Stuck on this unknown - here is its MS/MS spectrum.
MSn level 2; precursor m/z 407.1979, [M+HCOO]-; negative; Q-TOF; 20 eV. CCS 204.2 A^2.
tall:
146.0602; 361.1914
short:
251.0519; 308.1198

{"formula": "C23H26N2O2", "smiles": "CC1(c2ccccc2)CCC(NC(=O)C2CNC(=O)c3ccccc32)CC1"}
